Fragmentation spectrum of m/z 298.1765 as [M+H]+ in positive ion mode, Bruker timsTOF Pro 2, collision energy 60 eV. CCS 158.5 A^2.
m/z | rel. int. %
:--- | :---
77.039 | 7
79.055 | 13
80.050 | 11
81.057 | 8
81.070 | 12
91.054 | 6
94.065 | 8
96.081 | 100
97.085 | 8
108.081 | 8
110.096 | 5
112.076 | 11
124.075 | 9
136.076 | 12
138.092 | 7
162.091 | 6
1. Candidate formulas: C14H23N3O4 (+1.2 ppm), C13H28ClNO4 (-4.9 ppm), C14H26ClF2NO (+7.2 ppm); 18 CHNOPSFCl formulas within 10 ppm
2. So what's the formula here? C14H23N3O4
3. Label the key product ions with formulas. 136.076 C8H10NO+; 112.076 C6H10NO+; 96.081 C6H10N+; 81.070 C6H9+; 79.055 C6H7+
4. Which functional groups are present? amide, alcohol, piperidine
5. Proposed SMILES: CNC(=O)CC1(O)CCCN(C(=O)C2CN(C(C)=O)C2)C1
6. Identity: 2-[1-(1-acetylazetidine-3-carbonyl)-3-hydroxypiperidin-3-yl]-N-methylacetamide
